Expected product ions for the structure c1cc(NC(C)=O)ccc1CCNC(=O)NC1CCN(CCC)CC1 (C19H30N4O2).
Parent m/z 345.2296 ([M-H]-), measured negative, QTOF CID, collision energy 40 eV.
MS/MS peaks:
* 118.0659 13 [C8H8N-]
* 132.0466 2 [C8H6NO-]
* 135.0921 17 [C8H11N2-]
* 147.0684 47
* 148.0760 15 [C9H10NO-]
* 160.0762 58 [C10H10NO-]
* 161.0714 3 [C9H9N2O-]
* 177.1030 100 [C10H13N2O-]
Collision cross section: 184.1
